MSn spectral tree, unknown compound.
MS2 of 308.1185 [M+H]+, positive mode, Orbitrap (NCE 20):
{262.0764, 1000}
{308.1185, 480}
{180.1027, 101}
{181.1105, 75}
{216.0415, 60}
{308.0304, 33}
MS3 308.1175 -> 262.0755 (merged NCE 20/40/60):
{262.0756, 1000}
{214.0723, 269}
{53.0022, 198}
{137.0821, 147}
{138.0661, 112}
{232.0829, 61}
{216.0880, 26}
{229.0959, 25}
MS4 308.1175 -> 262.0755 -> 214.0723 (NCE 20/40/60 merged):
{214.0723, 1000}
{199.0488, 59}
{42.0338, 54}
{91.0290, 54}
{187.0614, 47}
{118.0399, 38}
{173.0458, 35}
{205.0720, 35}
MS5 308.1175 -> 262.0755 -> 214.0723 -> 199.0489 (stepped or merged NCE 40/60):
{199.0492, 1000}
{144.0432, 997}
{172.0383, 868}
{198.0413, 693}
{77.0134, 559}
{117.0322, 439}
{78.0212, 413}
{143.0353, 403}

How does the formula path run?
C13H18N5O2S+ -(C2H6O)-> C11H12N5OS+ -(CH4S)-> C10H8N5O+ -(CH3)-> C9H5N5O+
formula: C13H17N5O2S
name: ethyl 4-[(1,3-dimethyl-1H-pyrazol-5-yl)amino]-2-(methylsulfanyl)-5-pyrimidinecarboxylate
smiles: O=C(OCC)c1cnc(SC)nc1Nc1cc(C)nn1C
